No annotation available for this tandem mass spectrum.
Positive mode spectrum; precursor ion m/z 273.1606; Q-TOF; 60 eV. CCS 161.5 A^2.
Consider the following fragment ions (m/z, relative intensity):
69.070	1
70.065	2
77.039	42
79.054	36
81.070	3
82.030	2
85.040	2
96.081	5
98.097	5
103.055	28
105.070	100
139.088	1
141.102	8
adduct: [M+H-NH3]+
formula: C16H23N3O2
smiles: C1CCCN(C(=O)Cc2cccc(C)c2)C1CNC(N)=O
name: ({1-[2-(3-methylphenyl)acetyl]piperidin-2-yl}methyl)urea
